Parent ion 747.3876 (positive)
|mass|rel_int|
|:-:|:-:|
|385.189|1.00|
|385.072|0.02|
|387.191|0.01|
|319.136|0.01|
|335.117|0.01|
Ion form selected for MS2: [2M+Na]+
Molecular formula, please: C23H26N2O2
Rings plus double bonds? 12
Output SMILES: CC1(c2ccccc2)CCC(NC(=O)C2CNC(=O)c3ccccc32)CC1
Library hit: N-(4-methyl-4-phenylcyclohexyl)-1-oxo-1,2,3,4-tetrahydroisoquinoline-4-carboxamide
Instrument: Bruker timsTOF Pro 2
CE: 40 eV
Collision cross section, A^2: 269.7
